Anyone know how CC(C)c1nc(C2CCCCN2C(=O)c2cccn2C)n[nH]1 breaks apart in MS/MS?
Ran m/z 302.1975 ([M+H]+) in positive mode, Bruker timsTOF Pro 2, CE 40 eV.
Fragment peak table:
>30%: 108.046. 5-30%: 221.141; 178.134; 80.051; 176.119. <5%: 150.104; 204.114; 164.119; 163.111; 124.088.
